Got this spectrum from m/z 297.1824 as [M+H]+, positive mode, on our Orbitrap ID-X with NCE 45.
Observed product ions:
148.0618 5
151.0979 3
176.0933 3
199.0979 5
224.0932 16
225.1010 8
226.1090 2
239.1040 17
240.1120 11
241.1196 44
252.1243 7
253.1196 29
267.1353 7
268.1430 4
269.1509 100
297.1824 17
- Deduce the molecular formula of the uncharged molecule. C16H20N6
- Structure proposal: CCN(CC)c1nc(Nc2ccccc2)c2cnn(C)c2n1
